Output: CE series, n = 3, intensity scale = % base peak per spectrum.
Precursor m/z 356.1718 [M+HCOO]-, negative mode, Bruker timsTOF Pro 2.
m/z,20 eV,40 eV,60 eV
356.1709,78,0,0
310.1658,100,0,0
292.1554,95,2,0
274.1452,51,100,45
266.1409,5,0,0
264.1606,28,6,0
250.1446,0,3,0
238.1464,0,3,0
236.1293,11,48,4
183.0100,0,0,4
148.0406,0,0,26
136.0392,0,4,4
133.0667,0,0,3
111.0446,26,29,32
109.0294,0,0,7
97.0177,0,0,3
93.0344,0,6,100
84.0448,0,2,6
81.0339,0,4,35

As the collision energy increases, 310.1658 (C16H24NO5-) gives way to 93.0344 (C6H5O-) as the dominant ion.
1. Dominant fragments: 310.1658 C16H24NO5-; 292.1554 C16H22NO4-; 274.1452 C16H20NO3-; 264.1606 C15H22NO3-; 236.1293 C13H18NO3-; 148.0406 C8H6NO2-; 111.0446 C6H7O2-; 93.0344 C6H5O-
2. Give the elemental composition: C16H25NO5
3. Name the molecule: (3R,4S,5R)-N-[(2-cyclopropyl-3-methyloxolan-3-yl)methyl]-3,4,5-trihydroxycyclohex-1-ene-1-carboxamide
4. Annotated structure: CC1(CNC(=O)C2=CC(O)C(O)C(O)C2)CCOC1C1CC1
